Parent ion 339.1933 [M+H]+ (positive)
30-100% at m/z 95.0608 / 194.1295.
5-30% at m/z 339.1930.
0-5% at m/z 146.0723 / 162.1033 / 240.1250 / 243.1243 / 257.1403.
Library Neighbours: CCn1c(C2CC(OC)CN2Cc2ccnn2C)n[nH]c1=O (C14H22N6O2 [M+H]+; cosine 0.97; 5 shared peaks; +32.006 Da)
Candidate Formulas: C20H25F3O (+0.8 ppm), C18H22N6O (+1.5 ppm), C16H32FO2PS (+4.6 ppm); 36 CHNOPSFCl formulas within 10 ppm
Formula: C18H22N6O
Precursor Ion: C18H23N6O+
Groups: methoxy; tertiary amine; pyridine; pyrrolidine; imidazole; pyrazole
Smiles: COC1CC(c2nc(-c3cccnc3)c[nH]2)N(Cc2cnn(C)c2)C1
Instrument: Bruker timsTOF Pro 2
Collision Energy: stepped 20/40/60 eV
Ccs: 177.3
